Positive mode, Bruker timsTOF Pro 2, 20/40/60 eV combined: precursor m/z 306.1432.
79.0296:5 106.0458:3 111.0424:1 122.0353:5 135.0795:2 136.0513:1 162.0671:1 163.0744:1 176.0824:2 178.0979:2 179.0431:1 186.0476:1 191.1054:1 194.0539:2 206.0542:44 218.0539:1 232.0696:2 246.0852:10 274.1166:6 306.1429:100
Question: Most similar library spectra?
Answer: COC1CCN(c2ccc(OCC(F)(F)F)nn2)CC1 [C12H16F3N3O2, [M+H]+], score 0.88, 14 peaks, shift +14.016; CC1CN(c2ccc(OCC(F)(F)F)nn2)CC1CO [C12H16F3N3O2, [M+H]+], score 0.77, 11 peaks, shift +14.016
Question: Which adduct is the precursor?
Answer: [M+H]+
Question: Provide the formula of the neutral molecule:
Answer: C13H18F3N3O2
Question: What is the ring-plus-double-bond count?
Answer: 5
Question: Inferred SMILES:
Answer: COCC1(C)CCN(c2ccc(OCC(F)(F)F)nn2)C1
